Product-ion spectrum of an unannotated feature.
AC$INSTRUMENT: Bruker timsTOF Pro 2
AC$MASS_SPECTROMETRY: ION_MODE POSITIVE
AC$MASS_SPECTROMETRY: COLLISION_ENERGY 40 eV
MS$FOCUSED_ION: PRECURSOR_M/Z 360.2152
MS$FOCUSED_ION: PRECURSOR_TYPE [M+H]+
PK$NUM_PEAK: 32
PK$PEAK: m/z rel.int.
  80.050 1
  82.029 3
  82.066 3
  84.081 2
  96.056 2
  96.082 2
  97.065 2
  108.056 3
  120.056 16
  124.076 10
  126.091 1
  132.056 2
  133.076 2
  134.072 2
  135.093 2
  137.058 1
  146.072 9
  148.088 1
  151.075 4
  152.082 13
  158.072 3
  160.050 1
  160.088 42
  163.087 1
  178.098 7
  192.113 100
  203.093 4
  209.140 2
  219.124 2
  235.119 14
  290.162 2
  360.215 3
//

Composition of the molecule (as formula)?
C17H25N7O2
Which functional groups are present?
amide, methoxy, pyrrolidine, pyrimidine
Assigned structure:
COC1CC(CNC(=O)c2nnn(C(C)C)c2C)N(c2ccncn2)C1
